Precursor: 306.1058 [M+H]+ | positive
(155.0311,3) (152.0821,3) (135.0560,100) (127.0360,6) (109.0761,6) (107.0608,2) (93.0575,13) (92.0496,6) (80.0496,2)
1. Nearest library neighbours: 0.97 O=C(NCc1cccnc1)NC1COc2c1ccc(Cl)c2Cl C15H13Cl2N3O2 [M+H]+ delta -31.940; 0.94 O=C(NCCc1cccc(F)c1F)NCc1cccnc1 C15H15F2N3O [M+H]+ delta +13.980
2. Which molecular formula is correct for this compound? C15H13F2N3O2
3. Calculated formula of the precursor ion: C15H14F2N3O2+
4. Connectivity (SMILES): O=C(NCc1cccnc1)NC1COc2cc(F)cc(F)c21
5. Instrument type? Bruker timsTOF Pro 2
6. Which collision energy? 40 eV
7. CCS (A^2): 170.2
